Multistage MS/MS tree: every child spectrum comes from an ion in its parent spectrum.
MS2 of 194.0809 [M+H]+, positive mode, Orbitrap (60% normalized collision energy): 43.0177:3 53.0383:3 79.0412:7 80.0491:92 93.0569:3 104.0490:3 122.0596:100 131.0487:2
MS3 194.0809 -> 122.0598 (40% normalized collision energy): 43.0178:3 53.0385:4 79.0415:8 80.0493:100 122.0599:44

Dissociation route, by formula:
C10H12NO3+ -(C3H4O2)-> C7H8NO+
Composition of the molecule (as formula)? C10H11NO3. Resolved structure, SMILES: O=C(O)C1CC(O)(c2cccnc2)C1.
